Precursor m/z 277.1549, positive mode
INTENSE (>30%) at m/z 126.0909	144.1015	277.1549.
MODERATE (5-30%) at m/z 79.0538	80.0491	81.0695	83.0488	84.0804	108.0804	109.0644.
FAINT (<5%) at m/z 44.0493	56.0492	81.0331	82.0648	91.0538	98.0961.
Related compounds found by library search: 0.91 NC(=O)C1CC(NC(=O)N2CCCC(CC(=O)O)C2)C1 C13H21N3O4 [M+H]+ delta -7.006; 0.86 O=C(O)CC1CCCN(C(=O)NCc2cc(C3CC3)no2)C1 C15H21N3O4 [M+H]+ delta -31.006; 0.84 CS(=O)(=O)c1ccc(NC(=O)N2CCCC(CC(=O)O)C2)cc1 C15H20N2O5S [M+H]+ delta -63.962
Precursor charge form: [M+H]+
What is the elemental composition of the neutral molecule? C15H20N2O3
Informative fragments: 84.0804 = tetrahydropyridinium (piperidine type)
Count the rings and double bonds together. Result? 7
Proposed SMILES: Cc1cccc(NC(=O)N2CCCC(CC(=O)O)C2)c1
Instrument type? Orbitrap ID-X
CE: stepped or merged NCE 15/20/60
